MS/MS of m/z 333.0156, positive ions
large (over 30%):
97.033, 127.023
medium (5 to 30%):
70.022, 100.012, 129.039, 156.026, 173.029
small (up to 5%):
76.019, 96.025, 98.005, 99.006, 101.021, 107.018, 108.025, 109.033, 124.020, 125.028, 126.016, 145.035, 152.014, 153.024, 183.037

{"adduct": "[M+H]+", "formula": "C12H7F3N2O4S", "precursor_ion": "C12H8F3N2O4S+", "fragments": "173.029 C7H5F2NO2+; 96.025 C5H3FN+", "smiles": "O=C(O)c1cc(NS(=O)(=O)c2cncc(F)c2)c(F)cc1F", "instrument": "Bruker timsTOF Pro 2", "collision_energy": "60 eV", "ccs": "165.7"}
